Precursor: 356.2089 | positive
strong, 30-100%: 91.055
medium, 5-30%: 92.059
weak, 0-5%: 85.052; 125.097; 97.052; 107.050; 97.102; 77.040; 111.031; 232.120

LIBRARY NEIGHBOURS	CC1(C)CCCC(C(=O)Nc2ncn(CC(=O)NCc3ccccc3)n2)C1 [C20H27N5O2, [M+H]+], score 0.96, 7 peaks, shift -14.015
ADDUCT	[M+H]+
NEUTRAL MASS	355.2008
CANDIDATE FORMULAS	C19H25N5O2 (+2.2 ppm), C16H29ClF3N3 (+4.0 ppm), C16H29N5O2S (-7.2 ppm); 33 CHNOPSFCl formulas within 10 ppm
FORMULA	C19H25N5O2
FRAGMENTS	125.097 C8H13O+; 91.055 C7H7+; 85.052 C2H5N4+
RDBE	10
SMILES	CC1(C)C(C(=O)Nc2ncn(CC(=O)NCc3ccccc3)n2)C1(C)C
INSTRUMENT	Bruker timsTOF Pro 2
COLLISION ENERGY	60 eV
CCS	203.5
